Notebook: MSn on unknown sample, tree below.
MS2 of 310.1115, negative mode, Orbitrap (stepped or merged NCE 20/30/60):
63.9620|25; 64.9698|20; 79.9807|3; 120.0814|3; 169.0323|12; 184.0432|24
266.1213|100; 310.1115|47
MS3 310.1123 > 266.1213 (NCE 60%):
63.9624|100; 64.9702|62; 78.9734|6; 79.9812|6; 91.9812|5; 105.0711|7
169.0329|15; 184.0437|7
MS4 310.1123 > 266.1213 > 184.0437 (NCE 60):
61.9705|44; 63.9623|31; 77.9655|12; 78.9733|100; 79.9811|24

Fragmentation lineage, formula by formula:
C15H20NO4S- -(CO2)-> C14H20NO2S- -(C6H10)-> C8H10NO2S-
adduct	[M-H]-
formula	C15H21NO4S
smiles	Cc1ccc(C)c(S(=O)(=O)N2CCCC2CCC(=O)O)c1
